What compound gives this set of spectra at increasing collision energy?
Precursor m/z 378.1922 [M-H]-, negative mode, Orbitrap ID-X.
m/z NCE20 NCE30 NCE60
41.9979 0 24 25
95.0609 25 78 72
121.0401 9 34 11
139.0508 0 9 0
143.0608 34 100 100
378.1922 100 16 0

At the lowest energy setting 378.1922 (C21H24N5O2-) is the base peak; at the highest, 143.0608 (C9H7N2-) is.
Fragmentation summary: 143.0608 C9H7N2-, 121.0401 C6H5N2O-, 95.0609 C5H7N2-, 41.9979 CNO-
Give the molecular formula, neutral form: C21H25N5O2
Enter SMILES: Cc1cc(CC(=O)NC2CC(Cn3ccnc3-c3ccccc3)CC2O)n[nH]1
